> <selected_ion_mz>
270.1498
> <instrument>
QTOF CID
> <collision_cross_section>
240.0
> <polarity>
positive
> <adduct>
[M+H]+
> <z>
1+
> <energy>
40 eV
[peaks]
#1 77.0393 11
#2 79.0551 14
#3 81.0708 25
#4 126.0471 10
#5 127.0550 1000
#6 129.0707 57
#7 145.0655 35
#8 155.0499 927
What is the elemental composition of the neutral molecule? C17H19NO2
SMILES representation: O=C(NCC1CCCC1O)c1ccc2ccccc2c1
